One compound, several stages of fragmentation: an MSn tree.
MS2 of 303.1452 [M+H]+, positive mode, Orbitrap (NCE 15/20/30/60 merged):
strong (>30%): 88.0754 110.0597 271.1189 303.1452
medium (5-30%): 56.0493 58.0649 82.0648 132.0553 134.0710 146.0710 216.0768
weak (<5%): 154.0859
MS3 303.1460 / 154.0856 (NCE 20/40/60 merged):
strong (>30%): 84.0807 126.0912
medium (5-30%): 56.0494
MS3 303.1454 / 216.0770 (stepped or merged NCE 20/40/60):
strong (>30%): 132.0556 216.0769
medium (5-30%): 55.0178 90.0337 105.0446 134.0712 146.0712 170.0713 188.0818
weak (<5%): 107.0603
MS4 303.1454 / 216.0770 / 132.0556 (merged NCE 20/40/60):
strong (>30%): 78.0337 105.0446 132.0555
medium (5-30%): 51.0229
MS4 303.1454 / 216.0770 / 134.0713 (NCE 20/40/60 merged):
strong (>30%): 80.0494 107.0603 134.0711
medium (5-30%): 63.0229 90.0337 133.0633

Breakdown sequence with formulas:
C15H19N4O3+, minus C7H7N3O gives C8H12NO2+
C15H19N4O3+, minus C4H9NO gives C11H10N3O2+, minus C4H4O2 gives C7H6N3+
C15H19N4O3+, minus C4H9NO gives C11H10N3O2+, minus C4H2O2 gives C7H8N3+
Q: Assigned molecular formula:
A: C15H18N4O3
Q: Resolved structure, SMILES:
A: COCCN1CC(C(=O)Nc2ccc3[nH]ncc3c2)CC1=O
